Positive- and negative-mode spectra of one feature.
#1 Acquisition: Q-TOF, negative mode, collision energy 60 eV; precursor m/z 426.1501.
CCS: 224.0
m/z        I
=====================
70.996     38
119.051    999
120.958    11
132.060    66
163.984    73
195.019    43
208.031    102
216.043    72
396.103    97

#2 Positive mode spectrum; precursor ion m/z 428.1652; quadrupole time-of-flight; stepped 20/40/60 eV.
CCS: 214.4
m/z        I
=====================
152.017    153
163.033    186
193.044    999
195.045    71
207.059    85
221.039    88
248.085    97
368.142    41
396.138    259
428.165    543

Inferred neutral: 427.1574 from 426.1501 as [M-H]-; 427.1579 from 428.1652 as [M+H]+
formula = C22H25N3O4S
fragments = from the [M-H]- precursor, 396.103 C20H18N3O4S-; 208.031 C9H8N2O2S-; 119.051 C8H7O-
smiles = COCc1nc(OC)c2c(C)c(C(=O)N3CCC(c4ccc(O)cc4)CC3)sc2n1
